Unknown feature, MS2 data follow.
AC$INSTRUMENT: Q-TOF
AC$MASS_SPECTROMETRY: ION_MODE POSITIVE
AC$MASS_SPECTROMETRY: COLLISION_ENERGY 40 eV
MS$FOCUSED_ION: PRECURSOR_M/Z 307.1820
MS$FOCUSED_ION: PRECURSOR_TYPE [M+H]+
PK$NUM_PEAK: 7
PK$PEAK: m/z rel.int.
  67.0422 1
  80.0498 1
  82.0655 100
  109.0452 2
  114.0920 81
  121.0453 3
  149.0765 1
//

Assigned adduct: [M+H]+. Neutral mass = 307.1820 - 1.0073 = 306.1747 Da.
Elemental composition C17H23FN2O2 (+1.2 ppm, RDBE 7), picked from 18 formulas within 10 ppm.
MS2 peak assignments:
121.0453 C8H6F+, loss of C9H18N2O2
114.0920 C6H12NO+, loss of C11H12FNO
82.0655 C5H8N+, loss of C12H16FNO2
Substructure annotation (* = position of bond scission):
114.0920 *C1CC(OC)CN1C
82.0655 *C1CC(*)N(C)C1
The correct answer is (2S,4S)-N-{[1-(4-fluorophenyl)cyclopropyl]methyl}-4-methoxy-1-methylpyrrolidine-2-carboxamide, C17H23FN2O2, SMILES COC1CC(C(=O)NCC2(c3ccc(F)cc3)CC2)N(C)C1.
